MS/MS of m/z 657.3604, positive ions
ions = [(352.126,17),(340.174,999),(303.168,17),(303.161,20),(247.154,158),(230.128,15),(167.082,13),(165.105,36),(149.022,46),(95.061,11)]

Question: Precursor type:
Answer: [2M+Na]+
Question: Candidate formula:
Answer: C16H23N5O2
Question: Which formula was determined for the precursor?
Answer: C32H46N10NaO4+
Question: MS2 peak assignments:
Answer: 247.154 C11H20N4NaO+
Question: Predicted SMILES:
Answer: Cn1nc(CC2CCCCC2NC(=O)c2ccc[nH]2)n(C)c1=O
Question: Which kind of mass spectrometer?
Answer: Bruker timsTOF Pro 2
Question: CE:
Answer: 60 eV
Question: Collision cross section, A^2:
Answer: 252.3
